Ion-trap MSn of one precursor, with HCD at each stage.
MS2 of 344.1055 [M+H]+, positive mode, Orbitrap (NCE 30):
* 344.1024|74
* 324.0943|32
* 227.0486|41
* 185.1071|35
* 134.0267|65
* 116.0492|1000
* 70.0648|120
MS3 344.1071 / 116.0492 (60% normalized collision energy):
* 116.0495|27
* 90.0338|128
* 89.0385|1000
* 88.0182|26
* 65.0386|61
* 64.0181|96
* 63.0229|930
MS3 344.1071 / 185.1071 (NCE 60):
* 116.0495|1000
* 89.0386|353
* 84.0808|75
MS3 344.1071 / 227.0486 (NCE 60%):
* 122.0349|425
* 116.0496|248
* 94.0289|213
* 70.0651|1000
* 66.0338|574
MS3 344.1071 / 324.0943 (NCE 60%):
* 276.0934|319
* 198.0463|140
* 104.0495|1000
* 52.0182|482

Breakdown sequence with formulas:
C17H18N3O3S+, minus C9H12N2O3S gives C8H6N+
C17H18N3O3S+, minus C8H7N gives C9H11N2O3S+
Question: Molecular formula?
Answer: C17H17N3O3S
Question: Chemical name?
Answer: 3-{[2-OXO-5-(PYRROLIDINE-1-SULFONYL)-1,2-DIHYDROPYRIDIN-1-YL]METHYL}BENZONITRILE
Question: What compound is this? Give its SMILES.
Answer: N#Cc1cccc(Cn2cc(S(=O)(=O)N3CCCC3)ccc2=O)c1
